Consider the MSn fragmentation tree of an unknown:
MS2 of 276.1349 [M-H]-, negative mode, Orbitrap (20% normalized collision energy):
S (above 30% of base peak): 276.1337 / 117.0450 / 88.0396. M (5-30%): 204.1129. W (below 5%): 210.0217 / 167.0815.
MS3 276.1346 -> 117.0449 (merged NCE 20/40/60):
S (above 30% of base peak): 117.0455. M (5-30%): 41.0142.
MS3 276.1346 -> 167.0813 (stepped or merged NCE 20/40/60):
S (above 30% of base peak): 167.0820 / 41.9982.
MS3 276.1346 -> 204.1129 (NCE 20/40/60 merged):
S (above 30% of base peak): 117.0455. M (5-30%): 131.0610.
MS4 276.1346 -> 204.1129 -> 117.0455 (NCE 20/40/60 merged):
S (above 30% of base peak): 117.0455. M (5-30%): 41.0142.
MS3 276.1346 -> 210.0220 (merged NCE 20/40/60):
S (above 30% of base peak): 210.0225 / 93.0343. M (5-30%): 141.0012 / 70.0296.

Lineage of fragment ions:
C14H18N3O3- -(C7H13NO3)-> C7H5N2-
C14H18N3O3- -(C3H4O2)-> C11H14N3O- -(C4H9NO)-> C7H5N2-
1. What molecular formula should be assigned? C14H19N3O3
2. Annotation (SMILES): C(n1cnc2ccccc21)C(C)(CO)NC(=O)C(C)O
